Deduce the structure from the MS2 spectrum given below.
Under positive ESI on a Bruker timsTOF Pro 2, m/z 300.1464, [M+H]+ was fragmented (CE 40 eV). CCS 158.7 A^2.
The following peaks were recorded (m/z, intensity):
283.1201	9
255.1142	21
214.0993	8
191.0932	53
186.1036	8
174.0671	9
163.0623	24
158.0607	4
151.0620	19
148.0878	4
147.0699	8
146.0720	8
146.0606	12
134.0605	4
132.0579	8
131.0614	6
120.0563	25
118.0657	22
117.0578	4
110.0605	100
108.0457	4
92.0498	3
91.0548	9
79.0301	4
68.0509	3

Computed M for [M+H]+: 300.1464 - 1.0073 = 299.1391
Tolerance 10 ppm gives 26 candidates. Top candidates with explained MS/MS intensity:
C12H18FN5O3 -0.8 ppm, 92%
C15H17N5O2 +3.0 ppm, 100%
C10H18ClN9 +5.9 ppm, 94%
The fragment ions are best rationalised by C15H17N5O2 (delta +3.0 ppm, RDBE 10).
Explaining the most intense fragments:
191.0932 C9H11N4O+, loss of C6H7NO
163.0623 C7H7N4O+, loss of C8H11NO
151.0620 C6H7N4O+, loss of C9H11NO
146.0606 C9H8NO+, loss of C6H10N4O
120.0563 C6H6N3+, loss of C9H12N2O2
118.0657 C8H8N+, loss of C7H10N4O2
110.0605 C6H8NO+, loss of C9H10N4O
Parts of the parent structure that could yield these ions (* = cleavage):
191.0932 *C1CCN(c2ccc(C(N)=O)nn2)C1
110.0605 *Oc1cccnc1C
Output: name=6-{3-[(2-methylpyridin-3-yl)oxy]pyrrolidin-1-yl}pyridazine-3-carboxamide; formula=C15H17N5O2; smiles=Cc1ncccc1OC1CCN(c2ccc(C(N)=O)nn2)C1
